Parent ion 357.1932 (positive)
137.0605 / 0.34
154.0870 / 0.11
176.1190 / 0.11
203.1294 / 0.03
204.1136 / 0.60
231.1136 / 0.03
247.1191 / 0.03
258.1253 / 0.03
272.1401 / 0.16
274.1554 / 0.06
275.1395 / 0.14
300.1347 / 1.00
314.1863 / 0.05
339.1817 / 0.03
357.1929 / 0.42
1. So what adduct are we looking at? [M+H]+
2. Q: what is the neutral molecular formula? C19H24N4O3
3. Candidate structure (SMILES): CCc1oc(C(=O)NC2CC(=O)N(C3CC3)C2c2ccnn2C)cc1C
4. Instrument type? Bruker timsTOF Pro 2
5. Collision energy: 20 eV
6. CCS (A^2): 194.5
